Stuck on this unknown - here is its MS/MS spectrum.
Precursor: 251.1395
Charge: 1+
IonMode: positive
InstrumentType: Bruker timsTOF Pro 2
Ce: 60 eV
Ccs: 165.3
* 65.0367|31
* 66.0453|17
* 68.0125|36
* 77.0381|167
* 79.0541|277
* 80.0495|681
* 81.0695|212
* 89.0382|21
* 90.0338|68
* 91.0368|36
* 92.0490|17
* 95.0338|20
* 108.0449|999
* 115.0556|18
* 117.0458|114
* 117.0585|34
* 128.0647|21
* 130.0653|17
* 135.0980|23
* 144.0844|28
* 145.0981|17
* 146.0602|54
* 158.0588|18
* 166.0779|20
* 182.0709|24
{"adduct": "[M+H]+", "neutral_mass": "250.1317", "formula": "C13H18N2O3", "rdbe": "6", "smiles": "Cc1cc(O)nc(C(=O)NC2CC(O)C2(C)C)c1"}
